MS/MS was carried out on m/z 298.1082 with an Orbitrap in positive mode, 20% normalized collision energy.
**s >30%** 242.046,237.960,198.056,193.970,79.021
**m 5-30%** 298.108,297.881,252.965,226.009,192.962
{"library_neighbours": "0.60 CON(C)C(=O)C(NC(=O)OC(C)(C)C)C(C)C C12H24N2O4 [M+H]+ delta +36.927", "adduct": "[M+Na]+", "formula": "C12H21NO4S", "precursor_ion": "C12H21NNaO4S+"}
